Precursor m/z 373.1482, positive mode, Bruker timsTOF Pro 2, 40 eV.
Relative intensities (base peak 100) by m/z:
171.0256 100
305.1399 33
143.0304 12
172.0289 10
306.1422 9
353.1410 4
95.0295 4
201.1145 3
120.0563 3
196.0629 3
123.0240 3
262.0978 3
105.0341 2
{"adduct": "[M+H]+", "neutral_mass": "372.1398", "formula": "C19H18F2N4O2", "fragments": "353.1410 C19H18FN4O2+, 305.1399 C18H17N4O+, 171.0256 C8H5F2O2+, 143.0304 C7H5F2O+, 95.0295 C6H4F+", "groups": "amide, benzene ring, pyridine, piperidine", "smiles": "N1(C(=O)c2cccc(OC(F)F)c2)CCC(c2nnc3ccccn23)CC1"}
